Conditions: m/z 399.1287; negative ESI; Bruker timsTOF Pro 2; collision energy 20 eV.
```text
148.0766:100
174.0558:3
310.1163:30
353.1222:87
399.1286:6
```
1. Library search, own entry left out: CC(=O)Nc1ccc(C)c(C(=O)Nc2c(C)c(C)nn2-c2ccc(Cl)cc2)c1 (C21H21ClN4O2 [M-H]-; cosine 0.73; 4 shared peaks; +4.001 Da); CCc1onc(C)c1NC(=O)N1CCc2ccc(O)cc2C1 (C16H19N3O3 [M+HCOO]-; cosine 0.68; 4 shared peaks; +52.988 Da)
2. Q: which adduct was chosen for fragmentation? [M+HCOO]-
3. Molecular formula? C16H17F3N4O2
4. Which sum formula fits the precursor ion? C17H18F3N4O4-
5. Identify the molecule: 3-(2-methyl-2,3-dihydro-1-benzofuran-3-yl)-1-{[1-methyl-3-(trifluoromethyl)-1H-pyrazol-4-yl]methyl}urea
6. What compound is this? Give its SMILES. CC1Oc2ccccc2C1NC(=O)NCc1cn(C)nc1C(F)(F)F
